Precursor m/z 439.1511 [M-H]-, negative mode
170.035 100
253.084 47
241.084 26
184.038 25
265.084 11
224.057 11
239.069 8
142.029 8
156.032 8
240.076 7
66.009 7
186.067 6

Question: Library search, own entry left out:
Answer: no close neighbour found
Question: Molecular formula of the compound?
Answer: C22H19F3N6O
Question: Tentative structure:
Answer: Cn1c(-c2n[nH]c(=O)c3ccccc23)nnc1N1CCC(c2ccc(C(F)(F)F)cc2)C1
Question: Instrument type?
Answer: Orbitrap ID-X
Question: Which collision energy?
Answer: NCE 60%
